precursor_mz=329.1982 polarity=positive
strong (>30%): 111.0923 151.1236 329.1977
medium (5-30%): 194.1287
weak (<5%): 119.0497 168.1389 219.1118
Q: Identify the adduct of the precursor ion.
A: [M+H]+
Q: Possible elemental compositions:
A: C12H30Cl2N6 (+0.1 ppm), C13H27F3N4S (+0.2 ppm), C18H24N4O2 (+3.0 ppm), C23H24N2 (-9.2 ppm); 28 CHNOPSFCl formulas within 10 ppm
Q: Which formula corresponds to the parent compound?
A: C18H24N4O2
Q: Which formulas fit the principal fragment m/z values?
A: 194.1287 C10H16N3O+; 151.1236 C9H15N2+; 119.0497 C8H7O+; 111.0923 C6H11N2+
Q: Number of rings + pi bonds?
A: 9
Q: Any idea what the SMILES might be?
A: CCC(NC(=O)NC1COc2ccccc21)c1c(C)nn(C)c1C
Q: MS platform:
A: Bruker timsTOF Pro 2
Q: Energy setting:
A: 20 eV
Q: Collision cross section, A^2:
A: 179.0
